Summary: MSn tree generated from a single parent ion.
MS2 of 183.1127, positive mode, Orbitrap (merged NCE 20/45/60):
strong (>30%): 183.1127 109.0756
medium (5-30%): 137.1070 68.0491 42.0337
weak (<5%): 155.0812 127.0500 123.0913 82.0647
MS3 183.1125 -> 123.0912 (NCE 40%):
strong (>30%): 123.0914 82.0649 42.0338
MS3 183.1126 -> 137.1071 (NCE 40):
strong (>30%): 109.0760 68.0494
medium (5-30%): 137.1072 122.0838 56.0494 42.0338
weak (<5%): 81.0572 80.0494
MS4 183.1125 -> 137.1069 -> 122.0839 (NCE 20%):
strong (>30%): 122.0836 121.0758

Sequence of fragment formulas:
C9H15N2O2+ -(C2H4O2)-> C7H11N2+
C9H15N2O2+ -(CH2O2)-> C8H13N2+ -(CH3)-> C7H10N2+
{"adduct": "[M+H]+", "formula": "C9H14N2O2", "smiles": "CCn1nc(C)c(CC(=O)O)c1C"}
